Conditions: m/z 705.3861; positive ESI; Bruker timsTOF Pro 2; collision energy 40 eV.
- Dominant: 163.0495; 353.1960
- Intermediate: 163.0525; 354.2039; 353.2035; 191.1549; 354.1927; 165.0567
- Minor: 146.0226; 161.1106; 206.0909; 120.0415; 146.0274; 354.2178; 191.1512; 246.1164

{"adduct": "[2M+H]+", "formula": "C20H24N4O2", "precursor_ion": "C40H49N8O4+", "groups": "amide; aniline nitrogen; urea; benzene ring; piperazine", "name": "{4-[3-methyl-4-(3-methylphenyl)piperazine-1-carbonyl]phenyl}urea", "smiles": "Cc1cccc(N2CCN(C(=O)c3ccc(NC(N)=O)cc3)CC2C)c1"}
